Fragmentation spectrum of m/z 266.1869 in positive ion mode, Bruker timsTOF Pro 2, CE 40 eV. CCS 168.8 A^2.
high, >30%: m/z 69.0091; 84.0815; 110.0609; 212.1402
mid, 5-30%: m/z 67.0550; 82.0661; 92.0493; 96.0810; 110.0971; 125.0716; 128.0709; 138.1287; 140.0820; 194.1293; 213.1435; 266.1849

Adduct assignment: [M+H]+
Which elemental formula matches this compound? C14H23N3O2
Structural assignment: CC(C)c1noc(N2CCC(OC3CCC3)CC2)n1
